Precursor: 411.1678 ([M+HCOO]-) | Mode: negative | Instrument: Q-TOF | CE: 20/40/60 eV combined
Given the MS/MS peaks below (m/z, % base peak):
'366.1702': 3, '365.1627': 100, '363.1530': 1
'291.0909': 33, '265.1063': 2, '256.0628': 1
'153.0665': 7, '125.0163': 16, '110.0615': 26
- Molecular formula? C19H27ClN2O3
- Predicted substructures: amide, carbamate, benzene ring, piperidine, aryl chloride
- Any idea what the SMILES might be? CC(C)(C)OC(=O)N1CCCC(C(=O)NCCc2ccc(Cl)cc2)C1
